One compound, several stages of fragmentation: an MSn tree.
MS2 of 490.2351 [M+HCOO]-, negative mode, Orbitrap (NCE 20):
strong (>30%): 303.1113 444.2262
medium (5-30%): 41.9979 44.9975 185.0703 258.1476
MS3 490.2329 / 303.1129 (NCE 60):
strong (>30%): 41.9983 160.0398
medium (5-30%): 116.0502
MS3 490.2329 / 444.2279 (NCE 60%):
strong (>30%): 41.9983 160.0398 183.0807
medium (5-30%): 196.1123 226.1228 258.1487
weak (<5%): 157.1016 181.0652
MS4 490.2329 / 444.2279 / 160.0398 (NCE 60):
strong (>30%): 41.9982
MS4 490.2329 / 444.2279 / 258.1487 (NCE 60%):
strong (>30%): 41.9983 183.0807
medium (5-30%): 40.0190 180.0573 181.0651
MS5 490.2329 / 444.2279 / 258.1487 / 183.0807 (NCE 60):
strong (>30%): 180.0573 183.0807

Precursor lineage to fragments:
C28H32N3O5-, minus C9H17NO3 gives C19H15N2O2-
C28H32N3O5-, minus CH2O2 gives C27H30N3O3-, minus C18H24N2O gives C9H6NO2-
C28H32N3O5-, minus CH2O2 gives C27H30N3O3-, minus C11H10N2O gives C16H20NO2-, minus C3H9NO gives C13H11O-
Give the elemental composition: C27H31N3O3. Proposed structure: O=C1c2ccccc2C(C(=O)NCCc2c[nH]c3ccccc23)C2(CCCC2)N1CCOC.
